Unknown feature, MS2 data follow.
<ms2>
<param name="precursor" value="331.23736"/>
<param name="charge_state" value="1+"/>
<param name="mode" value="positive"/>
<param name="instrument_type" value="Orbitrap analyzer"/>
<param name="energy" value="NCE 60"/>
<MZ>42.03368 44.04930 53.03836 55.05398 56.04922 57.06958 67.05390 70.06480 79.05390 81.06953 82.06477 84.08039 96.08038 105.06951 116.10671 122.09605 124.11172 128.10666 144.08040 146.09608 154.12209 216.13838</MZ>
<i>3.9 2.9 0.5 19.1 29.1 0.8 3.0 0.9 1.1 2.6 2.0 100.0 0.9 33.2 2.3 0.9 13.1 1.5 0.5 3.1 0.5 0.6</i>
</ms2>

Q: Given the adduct [M+H]+, what is the neutral mass? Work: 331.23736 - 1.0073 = 330.2301 Da.
There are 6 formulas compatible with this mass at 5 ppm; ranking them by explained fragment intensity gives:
C20H30N2O2 -2.0 ppm, 100%
C13H27FN8O +2.7 ppm, 98%
C13H30N8S -4.0 ppm, 96%
The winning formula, C20H30N2O2, shows a -2.0 ppm deviation and RDBE 7.
Fragments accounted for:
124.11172 C8H14N+, loss of C12H17NO2
105.06951 C8H9+, loss of C12H22N2O2
84.08039 C5H10N+, loss of C15H21NO2; tetrahydropyridinium (piperidine type)
56.04922 C3H6N+, loss of C17H25NO2
55.05398 C4H7+, loss of C16H24N2O2
Portions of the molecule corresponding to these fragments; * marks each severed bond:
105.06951 *Cc1cccc(C)c1
Final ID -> COC1CCN(C2CCN(C(=O)Cc3cccc(C)c3)CC2)CC1 | C20H30N2O2
